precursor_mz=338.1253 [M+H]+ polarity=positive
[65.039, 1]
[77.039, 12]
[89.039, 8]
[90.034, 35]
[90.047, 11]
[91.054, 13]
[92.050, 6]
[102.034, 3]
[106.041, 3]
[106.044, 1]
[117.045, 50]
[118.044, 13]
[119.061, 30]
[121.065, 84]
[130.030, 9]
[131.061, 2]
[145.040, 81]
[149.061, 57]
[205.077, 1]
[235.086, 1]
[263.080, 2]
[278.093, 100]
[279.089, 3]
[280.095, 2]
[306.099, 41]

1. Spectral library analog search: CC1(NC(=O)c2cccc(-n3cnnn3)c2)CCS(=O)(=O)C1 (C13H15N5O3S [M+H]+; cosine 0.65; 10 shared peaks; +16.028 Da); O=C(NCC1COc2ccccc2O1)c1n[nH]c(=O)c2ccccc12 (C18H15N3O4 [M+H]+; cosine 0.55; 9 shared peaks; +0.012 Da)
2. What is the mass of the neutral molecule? 337.1175
3. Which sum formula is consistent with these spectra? C17H15N5O3
4. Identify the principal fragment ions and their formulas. 306.099 C16H12N5O2+, 149.061 C9H9O2+, 130.030 C8H4NO+, 121.065 C8H9O+, 91.054 C7H7+, 90.047 C7H6+, 90.034 C6H4N+, 77.039 C6H5+
5. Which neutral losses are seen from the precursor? CH4O (methanol) to 306.099
6. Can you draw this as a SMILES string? COC(=O)c1ccc(CNC(=O)c2cccc(-n3cnnn3)c2)cc1
7. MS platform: Bruker timsTOF Pro 2
8. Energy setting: stepped 20/40/60 eV
9. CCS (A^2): 171.9
